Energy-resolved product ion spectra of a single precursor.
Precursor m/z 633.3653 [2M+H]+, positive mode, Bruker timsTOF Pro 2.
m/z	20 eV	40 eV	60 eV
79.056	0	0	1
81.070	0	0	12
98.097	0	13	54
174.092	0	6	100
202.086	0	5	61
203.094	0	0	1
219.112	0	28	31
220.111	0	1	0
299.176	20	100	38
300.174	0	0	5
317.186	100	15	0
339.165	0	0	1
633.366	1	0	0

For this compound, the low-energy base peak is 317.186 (C18H25N2O3+) and the high-energy base peak is 174.092 (C11H12NO+).
1. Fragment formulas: 317.186 C18H25N2O3+; 299.176 C18H23N2O2+; 219.112 C12H15N2O2+; 202.086 C12H12NO2+; 174.092 C11H12NO+; 98.097 C6H12N+; 81.070 C6H9+
2. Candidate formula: C18H24N2O3
3. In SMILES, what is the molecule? O=C(Cc1ccc(N2CCCC2=O)cc1)NC1CCC(O)CC1
